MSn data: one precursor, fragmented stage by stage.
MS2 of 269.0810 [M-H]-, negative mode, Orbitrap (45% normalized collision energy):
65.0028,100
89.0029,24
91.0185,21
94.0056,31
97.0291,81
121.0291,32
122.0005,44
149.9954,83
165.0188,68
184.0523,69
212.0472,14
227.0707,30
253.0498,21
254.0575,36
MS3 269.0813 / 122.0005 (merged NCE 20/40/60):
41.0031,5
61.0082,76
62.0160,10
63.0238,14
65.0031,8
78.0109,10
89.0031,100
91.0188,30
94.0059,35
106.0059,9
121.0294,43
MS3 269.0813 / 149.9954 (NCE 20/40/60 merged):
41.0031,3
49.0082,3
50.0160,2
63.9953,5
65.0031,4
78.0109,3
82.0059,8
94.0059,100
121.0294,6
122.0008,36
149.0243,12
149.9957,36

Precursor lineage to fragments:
C16H13O4-, minus C10H11O gives C6H2O3-
C16H13O4-, minus C9H11 gives C7H2O4-
Candidate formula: C16H14O4
NP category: Shikimates and Phenylpropanoids > Flavonoids
SMILES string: COc1cc(O)cc2c1C(=O)CC(c1ccccc1)O2
Best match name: Alpinetin
